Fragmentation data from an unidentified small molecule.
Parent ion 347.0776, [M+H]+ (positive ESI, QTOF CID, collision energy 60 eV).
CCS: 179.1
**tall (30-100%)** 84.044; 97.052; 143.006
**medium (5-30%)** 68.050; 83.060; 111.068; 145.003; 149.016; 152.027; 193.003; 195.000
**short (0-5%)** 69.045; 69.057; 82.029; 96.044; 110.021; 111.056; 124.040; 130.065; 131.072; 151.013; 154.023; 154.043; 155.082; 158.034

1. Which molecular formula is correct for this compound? C15H14ClF3N2O2
2. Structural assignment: Cc1nc(C)c(C(=O)N(C)C(c2ccc(Cl)cc2)C(F)(F)F)o1
